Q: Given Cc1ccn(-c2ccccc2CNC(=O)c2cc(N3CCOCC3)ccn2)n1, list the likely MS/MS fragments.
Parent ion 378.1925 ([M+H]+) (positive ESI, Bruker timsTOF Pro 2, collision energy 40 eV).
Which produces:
S [>30%]: 171.0926
M [5-30%]: 156.0692; 154.0659; 144.0815; 130.0658
W [<5%]: 118.0661
CCS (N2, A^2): 192.0
